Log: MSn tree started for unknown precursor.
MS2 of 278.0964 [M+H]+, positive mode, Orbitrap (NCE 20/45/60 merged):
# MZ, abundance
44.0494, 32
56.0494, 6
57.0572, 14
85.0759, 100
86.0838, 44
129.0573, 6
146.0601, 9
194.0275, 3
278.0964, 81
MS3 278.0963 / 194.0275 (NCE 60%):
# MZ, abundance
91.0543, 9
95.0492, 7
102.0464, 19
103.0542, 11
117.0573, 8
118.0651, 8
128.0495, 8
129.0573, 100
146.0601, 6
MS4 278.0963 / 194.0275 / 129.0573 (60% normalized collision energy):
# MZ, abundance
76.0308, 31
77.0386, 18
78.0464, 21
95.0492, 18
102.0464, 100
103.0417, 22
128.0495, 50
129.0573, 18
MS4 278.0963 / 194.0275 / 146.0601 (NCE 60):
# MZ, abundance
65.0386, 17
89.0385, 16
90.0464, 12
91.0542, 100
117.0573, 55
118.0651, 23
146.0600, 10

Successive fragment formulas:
C13H16N3O2S+, minus C4H8N2 gives C9H8NO2S+, minus HO2S gives C9H7N+
C13H16N3O2S+, minus C4H8N2 gives C9H8NO2S+, minus OS gives C9H8NO+
Which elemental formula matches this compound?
C13H15N3O2S
Class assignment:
Isoquinolines and derivatives
Common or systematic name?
C-1
Can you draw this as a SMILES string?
O=S(=O)(c1cccc2cnccc12)N1CCNCC1
